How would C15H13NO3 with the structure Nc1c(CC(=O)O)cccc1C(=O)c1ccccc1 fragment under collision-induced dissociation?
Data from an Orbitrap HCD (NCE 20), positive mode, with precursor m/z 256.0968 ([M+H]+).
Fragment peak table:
BEGIN PEAKS
105.0335	17,
160.0395	10,
210.0917	100,
238.0867	48,
256.0972	17
END PEAKS
